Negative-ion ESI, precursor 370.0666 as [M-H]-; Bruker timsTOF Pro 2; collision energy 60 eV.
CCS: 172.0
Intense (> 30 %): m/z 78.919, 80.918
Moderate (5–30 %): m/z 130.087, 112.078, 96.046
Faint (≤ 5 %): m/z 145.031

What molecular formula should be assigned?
C16H22BrNO4
Functional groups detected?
carboxylic acid; amide; methoxy; benzene ring; aryl bromide
Any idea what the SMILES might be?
COc1ccc(Br)cc1CCC(=O)NC(C)(C)CCC(=O)O
Annotated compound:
4-[3-(5-bromo-2-methoxyphenyl)propanamido]-4-methylpentanoic acid
